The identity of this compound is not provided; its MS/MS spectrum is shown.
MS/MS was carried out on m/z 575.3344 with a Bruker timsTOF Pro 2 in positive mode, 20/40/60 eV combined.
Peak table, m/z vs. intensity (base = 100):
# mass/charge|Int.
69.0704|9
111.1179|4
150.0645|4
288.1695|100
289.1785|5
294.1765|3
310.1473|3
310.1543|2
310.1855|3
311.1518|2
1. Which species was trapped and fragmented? [2M+H]+
2. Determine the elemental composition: C16H21N3O2
3. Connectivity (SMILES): Cc1ccc(-c2noc(C3CCC(C)(C)CC3)n2)c(=O)[nH]1
